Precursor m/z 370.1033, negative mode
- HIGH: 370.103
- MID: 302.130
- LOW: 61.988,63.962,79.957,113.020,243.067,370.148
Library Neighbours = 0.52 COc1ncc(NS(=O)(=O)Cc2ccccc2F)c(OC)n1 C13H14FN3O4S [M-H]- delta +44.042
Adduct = [M-H]-
Neutral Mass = 371.1115
Candidate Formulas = C12H18N7O5P (-0.3 ppm), C11H19F6N3O2S (+1.0 ppm), C16H19F2N3O3S (-2.5 ppm), C12H21ClF2N5O2P (+4.4 ppm); 57 CHNOPSFCl formulas within 5 ppm
Formula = C16H19F2N3O3S
Fragments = 79.957 O3S-
Smiles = O=S(=O)(Cc1cc(F)ccc1F)Nc1cnn(CC2CCCCO2)c1
Instrument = Orbitrap ID-X
Collision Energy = 20% (normalized)
